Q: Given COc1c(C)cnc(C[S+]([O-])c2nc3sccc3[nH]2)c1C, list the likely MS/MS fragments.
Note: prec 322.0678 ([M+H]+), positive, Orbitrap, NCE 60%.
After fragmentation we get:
strong (>30%): 136.0758 [C8H10NO+]
medium (5-30%): 108.0808 [C7H10N+] 120.0809 [C8H10N+] 121.0887 [C8H11N+] 122.0965 [C8H12N+] 150.0915 [C9H12NO+] 151.0993 [C9H13NO+] 180.0480 [C9H10NOS+]
weak (<5%): 93.0699 111.0012 165.0245 [C8H7NOS+] 168.1022 181.0558 [C9H11NOS+]
